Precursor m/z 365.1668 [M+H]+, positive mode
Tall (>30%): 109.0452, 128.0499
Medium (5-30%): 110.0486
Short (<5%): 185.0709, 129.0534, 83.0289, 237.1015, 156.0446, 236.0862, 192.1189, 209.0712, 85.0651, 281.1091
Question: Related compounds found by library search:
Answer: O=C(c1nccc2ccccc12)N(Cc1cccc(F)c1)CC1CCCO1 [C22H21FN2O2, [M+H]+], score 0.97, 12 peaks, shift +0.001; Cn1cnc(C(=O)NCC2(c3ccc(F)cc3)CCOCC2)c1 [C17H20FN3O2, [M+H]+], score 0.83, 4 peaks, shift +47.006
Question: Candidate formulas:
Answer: C13H24N4O8 (+0.3 ppm), C23H25O2P (+0.8 ppm), C22H21FN2O2 (+2.2 ppm), C10H24N10OS2 (+5.3 ppm), C9H26ClFN8O2S (+6.4 ppm); 75 CHNOPSFCl formulas within 10 ppm
Question: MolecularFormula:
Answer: C22H21FN2O2
Question: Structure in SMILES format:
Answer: O=C(c1ccc2ccccc2n1)N(Cc1cccc(F)c1)CC1CCCO1
Question: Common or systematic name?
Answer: N-[(3-fluorophenyl)methyl]-N-[(oxolan-2-yl)methyl]quinoline-2-carboxamide
Question: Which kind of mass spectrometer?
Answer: Bruker timsTOF Pro 2
Question: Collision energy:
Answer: 40 eV
Question: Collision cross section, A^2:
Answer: 185.6
